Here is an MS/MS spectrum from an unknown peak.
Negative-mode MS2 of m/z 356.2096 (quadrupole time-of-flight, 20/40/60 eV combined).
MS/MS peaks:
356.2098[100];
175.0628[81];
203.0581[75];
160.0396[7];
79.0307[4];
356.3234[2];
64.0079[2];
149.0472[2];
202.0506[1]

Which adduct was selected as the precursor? [M-H]-
Provide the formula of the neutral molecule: C19H27N5O2
Structural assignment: Cn1ncc2c(=O)[nH]c(CCC(=O)N3CCC(C4CCCCC4)C3)nc21
